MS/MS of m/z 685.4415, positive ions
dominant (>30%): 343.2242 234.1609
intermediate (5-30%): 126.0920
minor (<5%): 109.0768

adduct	[2M+H]+
formula	C18H26N6O
fragments	343.2242 C18H27N6O+; 234.1609 C13H20N3O+; 126.0920 C7H12NO+; 109.0768 C6H9N2+
smiles	Cc1n[nH]c(C)c1CCC(=O)N1CCCC1Cn1cc(C2CC2)nn1
instrument	Bruker timsTOF Pro 2
collision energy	stepped 20/40/60 eV
ccs	252.5
